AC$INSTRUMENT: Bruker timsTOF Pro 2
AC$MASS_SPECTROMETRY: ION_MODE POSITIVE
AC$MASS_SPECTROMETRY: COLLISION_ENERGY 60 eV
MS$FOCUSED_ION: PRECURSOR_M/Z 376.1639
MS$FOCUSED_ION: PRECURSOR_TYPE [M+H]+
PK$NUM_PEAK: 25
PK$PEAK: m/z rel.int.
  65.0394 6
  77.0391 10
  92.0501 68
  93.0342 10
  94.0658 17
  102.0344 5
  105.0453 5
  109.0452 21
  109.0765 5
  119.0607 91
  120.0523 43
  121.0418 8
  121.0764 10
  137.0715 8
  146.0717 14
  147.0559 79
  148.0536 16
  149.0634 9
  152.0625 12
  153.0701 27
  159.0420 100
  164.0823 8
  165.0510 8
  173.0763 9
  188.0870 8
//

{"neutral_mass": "375.1558", "formula": "C20H20F3N3O", "fragments": "159.0420 C8H6F3+; 147.0559 C8H7N2O+; 119.0607 C7H7N2+", "groups": "amide; benzene ring; pyrimidine; trifluoromethyl", "smiles": "O=C(NC1CCCC1c1ccccc1C(F)(F)F)c1cncnc1C1CC1"}
